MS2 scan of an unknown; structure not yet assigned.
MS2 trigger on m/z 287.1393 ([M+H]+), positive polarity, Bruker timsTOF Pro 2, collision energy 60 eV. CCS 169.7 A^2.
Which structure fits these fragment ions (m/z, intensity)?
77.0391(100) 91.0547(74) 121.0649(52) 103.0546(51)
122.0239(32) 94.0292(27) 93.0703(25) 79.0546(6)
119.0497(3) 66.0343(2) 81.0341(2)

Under [M+H]+, neutral M equals 287.1393 - 1.0073 = 286.1320 Da.
With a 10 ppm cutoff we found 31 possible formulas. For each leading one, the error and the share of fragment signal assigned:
C16H18N2O3 +1.0 ppm, 100%
C13H19FN2O4 -3.0 ppm, 100%
C11H19ClN6O +4.0 ppm, 100%
Result: C16H18N2O3 (+1.0 ppm, RDBE 9). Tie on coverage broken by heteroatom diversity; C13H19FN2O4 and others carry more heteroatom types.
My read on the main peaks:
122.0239 C6H4NO2+, loss of C10H15NO
121.0649 C8H9O+, loss of C8H10N2O2
103.0546 C8H7+, loss of C8H12N2O3
94.0292 C5H4NO+, loss of C11H15NO2
93.0703 C7H9+, loss of C9H10N2O3
91.0547 C7H7+, loss of C9H12N2O3
77.0391 C6H5+, loss of C10H14N2O3
Likely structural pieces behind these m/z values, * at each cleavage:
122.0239 *Oc1ncccc1C(*)=O
121.0649 *C1CCCc2occc21
94.0292 *Oc1ncccc1*
Pretty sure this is 2-ethoxy-N-(4,5,6,7-tetrahydro-1-benzofuran-4-yl)pyridine-3-carboxamide, C16H18N2O3, SMILES CCOc1ncccc1C(=O)NC1CCCc2occc21.
